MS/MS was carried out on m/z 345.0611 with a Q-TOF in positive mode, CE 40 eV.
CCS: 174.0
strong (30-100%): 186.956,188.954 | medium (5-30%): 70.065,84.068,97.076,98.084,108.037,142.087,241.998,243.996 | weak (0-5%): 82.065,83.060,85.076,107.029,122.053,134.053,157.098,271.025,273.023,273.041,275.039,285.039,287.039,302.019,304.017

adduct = [M+H]+
formula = C14H18BrFN2O2
rdbe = 6
groups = amide; methoxy; tertiary amine; benzene ring; piperazine; aryl fluoride; aryl bromide
smiles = COCC(=O)N1CCN(Cc2cc(F)cc(Br)c2)CC1
name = 1-{4-[(3-bromo-5-fluorophenyl)methyl]piperazin-1-yl}-2-methoxyethan-1-one
